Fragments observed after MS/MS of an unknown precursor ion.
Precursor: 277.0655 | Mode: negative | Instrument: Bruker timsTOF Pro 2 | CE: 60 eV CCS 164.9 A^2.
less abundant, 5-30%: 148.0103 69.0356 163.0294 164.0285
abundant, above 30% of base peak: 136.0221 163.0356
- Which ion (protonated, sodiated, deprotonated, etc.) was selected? [M-H]-
- Assigned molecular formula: C13H14N2O3S
- Tentative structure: Cc1ccc2nc(NC(=O)CCCC(=O)O)sc2c1
